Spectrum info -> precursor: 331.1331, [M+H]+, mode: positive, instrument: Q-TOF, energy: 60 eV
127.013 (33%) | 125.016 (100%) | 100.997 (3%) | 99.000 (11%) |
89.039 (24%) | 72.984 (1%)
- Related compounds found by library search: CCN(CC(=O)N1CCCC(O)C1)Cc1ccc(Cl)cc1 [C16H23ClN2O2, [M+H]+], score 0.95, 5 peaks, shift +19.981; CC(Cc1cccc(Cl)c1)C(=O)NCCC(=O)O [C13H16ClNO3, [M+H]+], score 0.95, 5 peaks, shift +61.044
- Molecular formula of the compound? C17H19ClN4O
- Fragmentation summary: 125.016 C7H6Cl+, 89.039 C7H5+
- Structure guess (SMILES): C1CCCC12CC2C(=O)Nc1ncn(Cc2ccc(Cl)cc2)n1
